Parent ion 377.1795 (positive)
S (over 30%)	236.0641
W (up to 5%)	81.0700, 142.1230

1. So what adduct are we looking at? [M+H]+
2. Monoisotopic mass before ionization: 376.1711
3. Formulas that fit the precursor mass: C19H22F2N4O2 (+3.0 ppm), C21H28O4S (+3.7 ppm), C14H31ClFN2O4P (+7.5 ppm), C20H34Cl2S (-9.6 ppm), C11H21F5N8O (-9.6 ppm); 87 CHNOPSFCl formulas within 10 ppm
4. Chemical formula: C19H22F2N4O2
5. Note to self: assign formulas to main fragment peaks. 236.0641 C11H8F2N3O+
6. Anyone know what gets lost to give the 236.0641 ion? C8H15NO
7. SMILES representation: Cn1nc(-c2ccc(F)cc2F)cc1NC(=O)N1CCOCC2(CCC2)C1
8. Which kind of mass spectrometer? Bruker timsTOF Pro 2
9. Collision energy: 40 eV
10. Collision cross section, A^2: 192.2
